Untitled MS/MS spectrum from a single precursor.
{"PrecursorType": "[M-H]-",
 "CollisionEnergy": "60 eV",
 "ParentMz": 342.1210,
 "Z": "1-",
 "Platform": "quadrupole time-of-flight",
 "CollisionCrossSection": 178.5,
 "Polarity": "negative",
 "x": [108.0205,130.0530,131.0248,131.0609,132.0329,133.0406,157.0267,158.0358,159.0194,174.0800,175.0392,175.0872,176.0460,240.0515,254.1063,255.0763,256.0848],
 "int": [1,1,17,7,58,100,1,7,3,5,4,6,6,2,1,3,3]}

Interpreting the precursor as [M-H]- gives M = 342.1210 + 1.0073, i.e. 343.1283 Da.
We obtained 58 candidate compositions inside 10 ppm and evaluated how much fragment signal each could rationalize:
C16H17N5O4 +0.6 ppm, 100%
C10H18N9O3P +3.7 ppm, 100%
C15H20F2N3O2P +6.3 ppm, 100%
C14H14FN9O -6.6 ppm, 100%
Coverage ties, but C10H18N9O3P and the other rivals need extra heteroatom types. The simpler C16H17N5O4 is right (+0.6 ppm; RDBE 11).
Can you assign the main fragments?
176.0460 C8H6N3O2-, loss of C8H10N2O2
158.0358 C8H4N3O-, loss of C8H12N2O3
133.0406 C7H5N2O-, loss of C9H11N3O3
131.0609 C8H7N2-, loss of C8H9N3O4
131.0248 C7H3N2O-, loss of C9H13N3O3
Putative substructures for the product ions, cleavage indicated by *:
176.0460 *NC(=O)c1ccc2[nH]c(=O)n(*)c2c1
133.0406 *c1ccc2[nH]c(=O)n(*)c2c1
131.0248 *c1ccc2[nH]c(=O)n(*)c2c1
Spectrum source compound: CC(C)n1c(=O)[nH]c2ccc(C(=O)Nc3ccn(CC(=O)O)n3)cc21, C16H17N5O4.
